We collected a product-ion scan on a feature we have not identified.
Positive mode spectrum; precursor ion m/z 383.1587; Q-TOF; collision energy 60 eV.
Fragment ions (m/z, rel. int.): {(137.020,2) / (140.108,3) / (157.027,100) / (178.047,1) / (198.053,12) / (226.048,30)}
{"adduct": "[M+H]+", "formula": "C19H21F3N2O3", "smiles": "n1(C)c(C(=O)N2CCCCC2CCC(=O)O)cc2cc(C(F)(F)F)ccc21", "name": "3-{1-[1-methyl-5-(trifluoromethyl)-1H-indole-2-carbonyl]piperidin-2-yl}propanoic acid"}
